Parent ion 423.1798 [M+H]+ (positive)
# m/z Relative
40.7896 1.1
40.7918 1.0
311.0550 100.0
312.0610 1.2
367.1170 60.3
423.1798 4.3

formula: C25H26O6
precursor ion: C25H27O6+
fragments: 367.1170 C21H19O6+; 311.0550 C17H11O6+
rdbe: 13
smiles: CC(C)=CCc1cc(-c2cc(=O)c3c(O)cc(O)c(CC=C(C)C)c3o2)cc(O)c1O
name: Epimedokoreanin B
instrument: Orbitrap ID-X
collision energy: NCE 45
